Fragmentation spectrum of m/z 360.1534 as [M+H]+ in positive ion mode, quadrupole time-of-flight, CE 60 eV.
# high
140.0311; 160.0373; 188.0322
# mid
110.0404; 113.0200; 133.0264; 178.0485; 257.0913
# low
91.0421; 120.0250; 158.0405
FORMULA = C16H20F3N3O3
SMILES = Cc1nc(C(F)(F)F)ccc1C(=O)N1CCN(C(C)CC(=O)O)CC1
